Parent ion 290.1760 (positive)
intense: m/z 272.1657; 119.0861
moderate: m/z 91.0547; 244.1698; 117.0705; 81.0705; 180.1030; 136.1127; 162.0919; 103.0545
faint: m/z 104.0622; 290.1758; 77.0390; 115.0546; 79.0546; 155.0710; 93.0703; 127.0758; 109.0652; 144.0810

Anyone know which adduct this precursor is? [M+H]+
Formulas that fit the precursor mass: C10H23N7OS (+0.8 ppm), C17H23NO3 (+3.2 ppm), C15H20FN5 (-5.4 ppm), C12H24ClN5O (+6.2 ppm), C14H27NO3S (-8.4 ppm); 12 CHNOPSFCl formulas within 10 ppm
Molecular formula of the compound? C17H23NO3
Which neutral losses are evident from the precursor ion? H2O (water) to 272.1657
From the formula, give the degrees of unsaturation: 7
Deduced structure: Cc1ccccc1CCNC(=O)C1CCCC(C(=O)O)C1
Compound: 3-{[2-(2-methylphenyl)ethyl]carbamoyl}cyclohexane-1-carboxylic acid
Which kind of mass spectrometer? Bruker timsTOF Pro 2
Collision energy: stepped 20/40/60 eV
CCS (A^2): 167.8
